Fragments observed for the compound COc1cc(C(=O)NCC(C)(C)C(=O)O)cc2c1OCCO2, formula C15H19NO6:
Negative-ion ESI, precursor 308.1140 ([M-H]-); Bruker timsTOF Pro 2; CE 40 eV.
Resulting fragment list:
137.023(0.03); 150.033(0.14); 165.055(0.12); 208.061(1.00); 308.114(0.03)
Collision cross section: 178.9
